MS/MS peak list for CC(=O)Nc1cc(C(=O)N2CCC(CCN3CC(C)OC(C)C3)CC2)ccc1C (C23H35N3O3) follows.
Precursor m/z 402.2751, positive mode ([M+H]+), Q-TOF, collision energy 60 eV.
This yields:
(77.0387,16),(79.0544,23),(103.0547,3),(106.0656,27),(107.0496,24),
(112.1124,2),(120.0810,8),(133.0522,3),(134.0605,6),(135.0444,2),
(148.0762,84),(158.0602,2),(176.0712,100)
